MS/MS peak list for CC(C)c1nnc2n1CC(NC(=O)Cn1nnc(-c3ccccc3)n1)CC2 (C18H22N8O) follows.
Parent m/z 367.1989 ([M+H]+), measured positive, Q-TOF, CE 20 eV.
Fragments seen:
abundant, 30-100%: [339.1930]
less abundant, 5-30%: [367.1986,311.1861,207.1242]
low abundance, 0-5%: [164.1181,236.1514]
Ion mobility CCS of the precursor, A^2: 180.2
